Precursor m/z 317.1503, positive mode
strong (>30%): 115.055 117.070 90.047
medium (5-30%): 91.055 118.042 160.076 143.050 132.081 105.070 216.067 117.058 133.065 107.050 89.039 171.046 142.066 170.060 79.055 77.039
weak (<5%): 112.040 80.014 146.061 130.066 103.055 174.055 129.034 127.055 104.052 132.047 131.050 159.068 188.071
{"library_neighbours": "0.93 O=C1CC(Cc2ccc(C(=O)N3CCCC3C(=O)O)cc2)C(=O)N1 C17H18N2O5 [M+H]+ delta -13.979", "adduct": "[M+H]+", "formula": "C17H20N2O4", "diagnostic_ions": "91.055 = benzyl/tropylium", "smiles": "O=C1CC(Cc2ccc(C(=O)N3CCCC3CO)cc2)C(=O)N1", "instrument": "Bruker timsTOF Pro 2", "collision_energy": "60 eV", "ccs": "179.1"}
